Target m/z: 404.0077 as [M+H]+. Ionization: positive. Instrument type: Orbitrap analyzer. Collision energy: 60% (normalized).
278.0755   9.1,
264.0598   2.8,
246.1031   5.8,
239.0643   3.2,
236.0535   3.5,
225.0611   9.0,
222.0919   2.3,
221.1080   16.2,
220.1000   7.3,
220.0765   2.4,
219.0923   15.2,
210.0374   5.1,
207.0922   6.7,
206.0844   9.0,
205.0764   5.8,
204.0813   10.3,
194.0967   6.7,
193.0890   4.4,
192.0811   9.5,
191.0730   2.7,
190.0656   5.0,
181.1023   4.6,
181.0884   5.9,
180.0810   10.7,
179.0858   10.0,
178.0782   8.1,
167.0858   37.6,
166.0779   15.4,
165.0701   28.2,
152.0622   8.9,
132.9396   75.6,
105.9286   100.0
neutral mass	402.9990
formula	C17H14BrN3O2S
name	Lesinurad
smiles	O=C(O)CSc1nnc(Br)n1-c1ccc(C2CC2)c2ccccc12
